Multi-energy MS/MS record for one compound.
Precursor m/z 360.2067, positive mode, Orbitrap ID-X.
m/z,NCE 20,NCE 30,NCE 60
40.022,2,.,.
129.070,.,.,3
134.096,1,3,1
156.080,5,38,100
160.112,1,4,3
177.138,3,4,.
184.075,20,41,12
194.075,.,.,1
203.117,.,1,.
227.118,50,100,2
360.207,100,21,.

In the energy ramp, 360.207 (C23H26N3O+) starts as the base peak and 156.080 (C11H10N+) ends as it.
adduct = [M+H]+
fragments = 227.118 C14H15N2O+, 184.075 C12H10NO+, 156.080 C11H10N+
formula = C23H25N3O
smiles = O=C(Cc1cccn1-c1ccccc1)NCCN1CCc2ccccc2C1
name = 2-(1-PHENYL-1H-PYRROL-2-YL)-N-[2-(1,2,3,4-TETRAHYDROISOQUINOLIN-2-YL)ETHYL]ACETAMIDE
